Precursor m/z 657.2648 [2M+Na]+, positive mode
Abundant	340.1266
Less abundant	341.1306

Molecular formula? C16H19N3O4. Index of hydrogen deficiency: 9. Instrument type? Bruker timsTOF Pro 2. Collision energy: 20 eV. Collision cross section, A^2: 254.4.
